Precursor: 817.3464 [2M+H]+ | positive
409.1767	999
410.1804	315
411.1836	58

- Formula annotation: C23H24N2O5
- Identify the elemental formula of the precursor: C46H49N4O10+
- Instrument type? Bruker timsTOF Pro 2
- Energy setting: 20 eV
- Collision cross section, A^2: 292.6
